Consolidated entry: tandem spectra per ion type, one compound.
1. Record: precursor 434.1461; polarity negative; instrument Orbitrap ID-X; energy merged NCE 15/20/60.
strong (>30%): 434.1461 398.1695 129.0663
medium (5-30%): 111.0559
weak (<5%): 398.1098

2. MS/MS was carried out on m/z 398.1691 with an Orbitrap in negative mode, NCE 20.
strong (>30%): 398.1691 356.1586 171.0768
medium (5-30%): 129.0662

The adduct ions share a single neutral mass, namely 399.1767 from 434.1461 as [M+Cl]-; 399.1764 from 398.1691 as [M-H]-.
Q: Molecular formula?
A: C19H24F3N3O3
Q: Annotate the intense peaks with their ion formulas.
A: from the [M+Cl]- precursor, 398.1695 C19H23F3N3O3-; 129.0663 C5H9N2O2-; 111.0559 C5H7N2O-
Q: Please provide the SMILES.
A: CC(=O)N1CC(O)CC1C(=O)NC1CN(CC(F)(F)F)CC1c1ccccc1
